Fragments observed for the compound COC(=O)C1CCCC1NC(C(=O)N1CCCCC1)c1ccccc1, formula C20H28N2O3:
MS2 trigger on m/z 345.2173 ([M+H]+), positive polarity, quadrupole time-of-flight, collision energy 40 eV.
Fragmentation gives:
(97.065;0.110)|(104.050;0.366)|(106.065;0.151)|(132.045;1.000)|(174.128;0.820)|(200.107;0.308)|(232.134;0.516)
Ion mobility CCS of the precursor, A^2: 183.5
